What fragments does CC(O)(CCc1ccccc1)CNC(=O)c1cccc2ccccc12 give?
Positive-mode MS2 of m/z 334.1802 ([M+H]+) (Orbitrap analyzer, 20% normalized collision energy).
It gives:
145.101 8 C11H13+
155.049 100 C11H7O+
172.076 11 C11H10NO+
316.170 68 C22H22NO+
